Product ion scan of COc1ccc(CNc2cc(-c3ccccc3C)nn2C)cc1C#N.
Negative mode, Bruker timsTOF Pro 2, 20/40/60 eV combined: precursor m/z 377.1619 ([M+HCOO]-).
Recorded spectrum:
331.156 100 C20H19N4O-
132.045 34 C8H6NO-
117.021 20
89.026 12
315.126 5 C19H15N4O-
